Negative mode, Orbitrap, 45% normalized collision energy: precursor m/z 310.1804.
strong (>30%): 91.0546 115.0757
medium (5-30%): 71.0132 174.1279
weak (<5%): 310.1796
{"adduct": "[M-H]-", "formula": "C20H25NO2", "rdbe": "9", "groups": "carboxylic acid, tertiary amine, benzene ring", "smiles": "OC(=O)C(CC(C)C)N(Cc1ccccc1)Cc1ccccc1", "name": "N,N-dibenzylleucine"}
